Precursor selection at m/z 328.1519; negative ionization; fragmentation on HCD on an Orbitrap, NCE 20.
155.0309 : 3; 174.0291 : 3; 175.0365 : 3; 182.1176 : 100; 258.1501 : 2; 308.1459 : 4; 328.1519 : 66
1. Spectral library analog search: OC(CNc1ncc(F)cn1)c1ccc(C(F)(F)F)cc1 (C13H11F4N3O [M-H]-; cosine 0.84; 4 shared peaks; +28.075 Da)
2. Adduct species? [M-H]-
3. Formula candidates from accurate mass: C12H23ClF3N5 (-0.7 ppm), C15H27N3OS2 (-1.1 ppm), C17H22F3NO2 (-3.3 ppm); 21 CHNOPSFCl formulas within 5 ppm
4. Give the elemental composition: C17H22F3NO2
5. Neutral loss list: FH (hydrogen fluoride) to 308.1459
6. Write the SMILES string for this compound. O=C(CC1CCCCC1)NCC(O)c1ccc(C(F)(F)F)cc1
